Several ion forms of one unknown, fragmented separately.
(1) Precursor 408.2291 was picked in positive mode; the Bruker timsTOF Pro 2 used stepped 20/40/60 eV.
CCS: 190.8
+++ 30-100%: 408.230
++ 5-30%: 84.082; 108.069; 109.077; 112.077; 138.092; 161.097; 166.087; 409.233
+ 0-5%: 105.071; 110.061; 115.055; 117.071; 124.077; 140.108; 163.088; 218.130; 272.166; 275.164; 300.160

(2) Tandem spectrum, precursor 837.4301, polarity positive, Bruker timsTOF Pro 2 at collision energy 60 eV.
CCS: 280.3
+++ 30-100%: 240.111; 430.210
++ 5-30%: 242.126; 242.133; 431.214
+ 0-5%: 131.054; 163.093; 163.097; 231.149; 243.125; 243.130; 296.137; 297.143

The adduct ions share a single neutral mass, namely 407.2218 from 408.2291 as [M+H]+; 407.2204 from 837.4301 as [2M+Na]+.
MolecularFormula: C24H29N3O3
Top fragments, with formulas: from the [M+H]+ precursor, 166.087 C9H12NO2+, 161.097 C11H13O+, 138.092 C8H12NO+, 112.077 C6H10NO+, 109.077 C6H9N2+
Inferred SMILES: Cc1ccc(NC(=O)C2CCCN(C(=O)C(C)Oc3ccc4c(c3)CCC4)C2)nc1
